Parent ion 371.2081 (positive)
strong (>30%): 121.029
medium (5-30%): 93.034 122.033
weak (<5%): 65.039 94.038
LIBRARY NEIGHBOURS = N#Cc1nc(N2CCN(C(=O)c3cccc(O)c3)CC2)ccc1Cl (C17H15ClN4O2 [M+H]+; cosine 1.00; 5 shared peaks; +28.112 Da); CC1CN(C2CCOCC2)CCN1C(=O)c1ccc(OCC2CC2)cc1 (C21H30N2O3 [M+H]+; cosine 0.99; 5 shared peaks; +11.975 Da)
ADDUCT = [M+H]+
CANDIDATE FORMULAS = C20H26N4O3 (+0.9 ppm), C18H31N2O4P (-3.6 ppm), C14H28F2N4O5 (-5.3 ppm), C11H31N8O2PS (-5.4 ppm), C16H30N6S2 (+9.4 ppm); 56 CHNOPSFCl formulas within 10 ppm
FORMULA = C20H26N4O3
SMILES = O=C(c1ccc(OC2CCOCC2)cc1)N1CCCC(Cn2ccnn2)C1
NAME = 1-[4-(oxan-4-yloxy)benzoyl]-3-[(1H-1,2,3-triazol-1-yl)methyl]piperidine
INSTRUMENT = Bruker timsTOF Pro 2
COLLISION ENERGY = 60 eV
CCS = 197.7
